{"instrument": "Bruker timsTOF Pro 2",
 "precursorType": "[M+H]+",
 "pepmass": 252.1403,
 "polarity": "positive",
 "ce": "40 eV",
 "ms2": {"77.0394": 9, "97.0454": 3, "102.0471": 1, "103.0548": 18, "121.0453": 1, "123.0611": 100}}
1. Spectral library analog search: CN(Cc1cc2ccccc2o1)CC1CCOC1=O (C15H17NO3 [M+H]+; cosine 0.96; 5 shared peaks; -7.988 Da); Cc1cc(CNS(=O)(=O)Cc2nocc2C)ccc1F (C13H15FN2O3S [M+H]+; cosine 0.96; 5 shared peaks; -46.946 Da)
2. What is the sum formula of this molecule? C14H18FNO2
3. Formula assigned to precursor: C14H19FNO2+
4. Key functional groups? carboxylic acid; tertiary amine; benzene ring; piperidine; aryl fluoride
5. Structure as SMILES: Cc1ccc(F)cc1CN1CCCCC1C(=O)O
